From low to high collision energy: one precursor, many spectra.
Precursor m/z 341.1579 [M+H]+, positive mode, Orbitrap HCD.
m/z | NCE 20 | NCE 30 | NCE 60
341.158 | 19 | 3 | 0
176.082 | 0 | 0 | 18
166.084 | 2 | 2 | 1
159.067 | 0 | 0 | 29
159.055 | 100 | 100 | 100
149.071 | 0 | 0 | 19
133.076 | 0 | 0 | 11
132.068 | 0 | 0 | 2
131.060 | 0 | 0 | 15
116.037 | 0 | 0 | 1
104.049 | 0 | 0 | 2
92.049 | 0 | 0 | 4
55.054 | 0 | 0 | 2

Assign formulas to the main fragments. 176.082 C9H10N3O+; 159.055 C9H7N2O+; 133.076 C8H9N2+; 131.060 C8H7N2+. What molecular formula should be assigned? C16H19F3N4O. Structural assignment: c1c(C(=O)NC2CCN(CC(F)(F)F)CC2)ccc2c1ncn2C.
